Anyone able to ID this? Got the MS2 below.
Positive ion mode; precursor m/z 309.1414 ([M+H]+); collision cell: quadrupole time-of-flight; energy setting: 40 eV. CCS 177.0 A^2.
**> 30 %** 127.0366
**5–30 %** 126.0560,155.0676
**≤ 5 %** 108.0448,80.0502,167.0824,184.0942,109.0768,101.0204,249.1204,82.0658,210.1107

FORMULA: C16H18F2N2O2
SMILES: CC(CN1CC(c2cc(CO)on2)C1)c1cc(F)cc(F)c1
